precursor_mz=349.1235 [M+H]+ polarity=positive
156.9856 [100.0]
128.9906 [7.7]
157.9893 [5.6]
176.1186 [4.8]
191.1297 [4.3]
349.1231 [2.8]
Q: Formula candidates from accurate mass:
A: C17H18ClFN4O (+2.6 ppm), C9H22ClFN6O3S (+4.5 ppm), C22H20O2S (-6.3 ppm), C14H22ClFN4OS (-7.1 ppm), C11H21N6O3PS (+8.3 ppm); 93 CHNOPSFCl formulas within 10 ppm
Q: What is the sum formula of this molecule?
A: C17H18ClFN4O
Q: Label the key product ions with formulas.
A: 176.1186 C10H14N3+; 156.9856 C7H3ClFO+; 128.9906 C6H3ClF+
Q: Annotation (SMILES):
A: O=C(c1ccc(F)c(Cl)c1)N1CCCC(c2n[nH]c(C3CC3)n2)C1
Q: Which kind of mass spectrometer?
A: Bruker timsTOF Pro 2
Q: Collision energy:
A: 40 eV
Q: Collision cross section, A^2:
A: 181.2
